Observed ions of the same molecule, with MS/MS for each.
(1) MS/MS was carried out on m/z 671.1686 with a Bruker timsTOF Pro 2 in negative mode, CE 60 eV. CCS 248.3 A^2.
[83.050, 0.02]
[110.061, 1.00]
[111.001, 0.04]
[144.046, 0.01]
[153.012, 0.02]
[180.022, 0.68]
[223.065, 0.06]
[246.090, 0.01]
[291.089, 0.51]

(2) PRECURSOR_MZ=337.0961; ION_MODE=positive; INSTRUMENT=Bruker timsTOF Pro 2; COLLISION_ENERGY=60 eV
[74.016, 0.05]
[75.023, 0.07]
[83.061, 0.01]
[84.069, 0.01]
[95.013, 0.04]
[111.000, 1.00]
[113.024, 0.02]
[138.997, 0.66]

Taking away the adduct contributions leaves 336.0879 from 671.1686 as [2M-H]-; 336.0888 from 337.0961 as [M+H]+.
Q: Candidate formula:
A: C16H17ClN2O4
Q: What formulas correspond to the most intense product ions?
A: from the [2M-H]- precursor, 223.065 C11H12ClN2O-, 180.022 C9H7ClNO-, 111.001 C6H4Cl-, 110.061 C6H8NO-
Q: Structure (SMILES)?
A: C1CC1(C(=O)O)C(=O)N1CCN(C(=O)c2ccc(Cl)cc2)CC1
Q: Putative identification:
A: 1-[4-(4-chlorobenzoyl)piperazine-1-carbonyl]cyclopropane-1-carboxylic acid
